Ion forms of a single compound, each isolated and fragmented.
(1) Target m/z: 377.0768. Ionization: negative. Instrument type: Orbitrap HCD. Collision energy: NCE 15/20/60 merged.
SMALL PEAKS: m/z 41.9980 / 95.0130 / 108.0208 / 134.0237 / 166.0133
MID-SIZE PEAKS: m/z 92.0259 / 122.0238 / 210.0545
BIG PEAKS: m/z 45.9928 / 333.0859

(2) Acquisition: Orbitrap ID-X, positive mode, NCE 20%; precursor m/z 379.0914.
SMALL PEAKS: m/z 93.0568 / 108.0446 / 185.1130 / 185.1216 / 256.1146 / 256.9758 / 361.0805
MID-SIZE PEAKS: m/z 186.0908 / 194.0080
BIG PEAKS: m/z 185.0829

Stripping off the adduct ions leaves 378.0841 from 377.0768 as [M-H]-, 378.0841 from 379.0914 as [M+H]+.
FORMULA: C20H14N2O6
FRAGMENTS: from the [M+H]+ precursor, 194.0080 C8H4NO5+, 186.0908 C12H12NO+, 185.0829 C12H11NO+
SMILES: O=C(Nc1ccc(Oc2ccccc2)cc1)c1cccc([N+](=O)[O-])c1C(=O)O
